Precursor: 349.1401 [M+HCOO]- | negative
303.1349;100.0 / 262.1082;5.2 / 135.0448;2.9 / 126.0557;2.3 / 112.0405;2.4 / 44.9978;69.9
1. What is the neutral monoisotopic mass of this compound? 304.1423
2. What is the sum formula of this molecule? C16H20N2O4
3. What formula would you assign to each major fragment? 303.1349 C16H19N2O4-, 262.1082 C14H16NO4-
4. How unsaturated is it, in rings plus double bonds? 8
5. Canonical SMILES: Cc1noc(C)c1CC(=O)NCC1(O)CCCc2occc21
6. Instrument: Orbitrap ID-X
7. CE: NCE 20%
